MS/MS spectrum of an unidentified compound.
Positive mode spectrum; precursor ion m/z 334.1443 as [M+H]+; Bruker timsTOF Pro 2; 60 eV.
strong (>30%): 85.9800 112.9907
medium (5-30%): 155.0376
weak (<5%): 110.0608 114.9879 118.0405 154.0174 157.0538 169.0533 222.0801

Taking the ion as [M+H]+, the neutral mass is 334.1443 - 1.0073 = 333.1370 Da.
Candidate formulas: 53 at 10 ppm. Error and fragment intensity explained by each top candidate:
C14H19N7OS -0.5 ppm, 99%
C11H17F2N7O3 +2.8 ppm, 99%
C11H20FN7O2S -3.9 ppm, 100%
C16H20ClN5O +4.2 ppm, 99%
Tie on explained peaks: C16H20ClN5O vs C11H20FN7O2S. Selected C16H20ClN5O at +4.2 ppm, RDBE 9.
Breaking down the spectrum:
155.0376 C7H8ClN2+, loss of C9H13N3O
112.9907 C4H2ClN2+, loss of C12H19N3O
Candidate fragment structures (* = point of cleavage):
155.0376 *c1nc(C(C)C)ncc1Cl
112.9907 *c1ncc(Cl)c(*)n1
These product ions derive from CC(C)c1ncc(Cl)c(C(=O)N2CCCC2Cn2cccn2)n1, molecular formula C16H20ClN5O.
